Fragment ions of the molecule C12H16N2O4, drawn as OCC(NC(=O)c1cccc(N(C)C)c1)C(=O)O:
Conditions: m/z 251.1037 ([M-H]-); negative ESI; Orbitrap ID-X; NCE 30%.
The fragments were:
Large (> 30 %) | 177.103 [C10H13N2O-]; 189.103 [C11H13N2O-]; 203.082 [C11H11N2O2-]; 221.093 [C11H13N2O3-]
Medium (5–30 %) | 162.092 [C10H12NO-]; 205.098 [C11H13N2O2-]
Small (≤ 5 %) | 41.998 [CNO-]; 60.993; 159.092 [C10H11N2-]; 163.087 [C9H11N2O-]; 164.071 [C9H10NO2-]; 207.113 [C11H15N2O2-]; 251.103 [C12H15N2O4-]
